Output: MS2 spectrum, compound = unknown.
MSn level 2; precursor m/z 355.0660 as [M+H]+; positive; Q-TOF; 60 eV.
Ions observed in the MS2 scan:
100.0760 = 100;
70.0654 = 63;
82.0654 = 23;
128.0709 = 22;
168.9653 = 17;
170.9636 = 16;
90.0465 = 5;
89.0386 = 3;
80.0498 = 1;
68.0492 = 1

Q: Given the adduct [M+H]+, what is the neutral mass? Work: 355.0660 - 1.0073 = 354.0587 Da.
Elemental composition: C15H19BrN2O3, +2.3 ppm, RDBE 7.
Formulas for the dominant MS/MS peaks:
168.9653 C7H6Br+, loss of C8H14N2O3
128.0709 C6H10NO2+, loss of C9H10BrNO
100.0760 C5H10NO+, loss of C10H10BrNO2
90.0465 C7H6+, loss of C8H14BrN2O3
82.0654 C5H8N+, loss of C10H12BrNO3
70.0654 C4H8N+, loss of C11H12BrNO3; pyrrolinium (proline/pyrrolidine immonium)
Fragment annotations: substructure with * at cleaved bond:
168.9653 *Cc1ccccc1Br
128.0709 *CN1CCCC1C(=O)O
100.0760 *C(=O)C1CCCN1*
90.0465 *Cc1ccccc1*
It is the C15H19BrN2O3 compound drawn as CN(Cc1ccccc1Br)C(=O)CN1CCCC1C(=O)O.
